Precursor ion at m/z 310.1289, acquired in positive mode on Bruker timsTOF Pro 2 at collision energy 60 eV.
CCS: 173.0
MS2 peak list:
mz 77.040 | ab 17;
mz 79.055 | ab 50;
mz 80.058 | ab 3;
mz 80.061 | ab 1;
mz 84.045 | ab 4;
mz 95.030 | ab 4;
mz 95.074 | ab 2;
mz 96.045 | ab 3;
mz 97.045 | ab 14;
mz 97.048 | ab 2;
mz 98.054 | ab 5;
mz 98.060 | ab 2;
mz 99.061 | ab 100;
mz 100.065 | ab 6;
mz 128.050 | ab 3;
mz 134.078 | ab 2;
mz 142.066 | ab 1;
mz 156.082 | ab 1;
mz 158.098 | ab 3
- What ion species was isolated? [M+H]+
- Which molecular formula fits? C13H21F2NO3S
- Groups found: amide
- Tentative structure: O=C(CS(=O)(=O)C1CCCC1)NC1CCC(F)(F)CC1
- Common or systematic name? 2-(cyclopentanesulfonyl)-N-(4,4-difluorocyclohexyl)acetamide
